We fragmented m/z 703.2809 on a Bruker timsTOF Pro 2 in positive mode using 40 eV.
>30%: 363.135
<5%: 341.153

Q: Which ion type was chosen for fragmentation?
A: [2M+Na]+
Q: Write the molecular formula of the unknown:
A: C16H24N2O4S
